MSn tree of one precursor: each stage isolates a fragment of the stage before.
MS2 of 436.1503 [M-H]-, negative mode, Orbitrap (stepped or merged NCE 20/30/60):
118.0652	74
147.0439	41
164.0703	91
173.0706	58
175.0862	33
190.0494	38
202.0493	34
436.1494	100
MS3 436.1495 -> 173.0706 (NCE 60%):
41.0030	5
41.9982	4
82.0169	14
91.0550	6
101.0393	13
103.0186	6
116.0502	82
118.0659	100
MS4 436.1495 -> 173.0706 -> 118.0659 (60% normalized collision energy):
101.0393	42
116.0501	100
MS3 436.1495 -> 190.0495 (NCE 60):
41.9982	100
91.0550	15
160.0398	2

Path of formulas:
C23H22N3O6- -(C13H14N2O3)-> C10H8NO3-
{"formula": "C23H23N3O6", "smiles": "COc1ccc(-c2ccc(=O)n(CC(=O)NC(Cc3ccccc3)C(=O)O)n2)cc1OC"}
